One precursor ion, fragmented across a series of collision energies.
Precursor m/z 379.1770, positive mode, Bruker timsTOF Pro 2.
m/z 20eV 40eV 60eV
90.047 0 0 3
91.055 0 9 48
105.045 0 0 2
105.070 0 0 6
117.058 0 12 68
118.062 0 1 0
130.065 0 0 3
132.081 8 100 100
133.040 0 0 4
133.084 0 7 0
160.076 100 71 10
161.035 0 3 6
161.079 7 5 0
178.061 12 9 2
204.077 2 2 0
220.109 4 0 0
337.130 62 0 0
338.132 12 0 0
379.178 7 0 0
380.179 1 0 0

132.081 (C9H10N+) becomes the base peak at high energy, while 160.076 (C10H10NO+) holds that role at low energy.
Question: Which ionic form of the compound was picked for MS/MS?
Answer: [M+H]+
Question: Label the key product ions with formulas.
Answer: 337.130 C18H17N4O3+, 178.061 C8H8N3O2+, 160.076 C10H10NO+, 132.081 C9H10N+, 117.058 C8H7N+, 91.055 C7H7+
Question: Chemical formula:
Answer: C21H22N4O3
Question: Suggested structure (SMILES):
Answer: c12c(C(=O)NCCN3C(=O)Cc4ccccc43)cc(C)nc1onc2C(C)C
